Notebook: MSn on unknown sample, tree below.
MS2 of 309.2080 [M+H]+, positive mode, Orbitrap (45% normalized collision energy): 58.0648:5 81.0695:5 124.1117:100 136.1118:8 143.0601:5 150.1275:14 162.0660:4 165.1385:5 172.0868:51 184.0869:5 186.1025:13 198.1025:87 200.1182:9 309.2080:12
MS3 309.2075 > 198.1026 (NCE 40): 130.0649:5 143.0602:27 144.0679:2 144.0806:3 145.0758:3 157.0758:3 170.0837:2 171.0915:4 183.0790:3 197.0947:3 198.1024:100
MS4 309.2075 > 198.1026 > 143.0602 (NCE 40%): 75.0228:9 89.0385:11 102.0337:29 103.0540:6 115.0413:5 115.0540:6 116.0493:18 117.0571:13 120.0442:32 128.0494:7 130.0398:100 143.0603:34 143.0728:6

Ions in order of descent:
C19H25N4+ -(C7H13N)-> C12H12N3+ -(C3H5N)-> C9H7N2+
1. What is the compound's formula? C19H24N4
2. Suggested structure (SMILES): Cc1nnc(N2CC(N3CC4CCCC4C3)C2)c2ccccc12
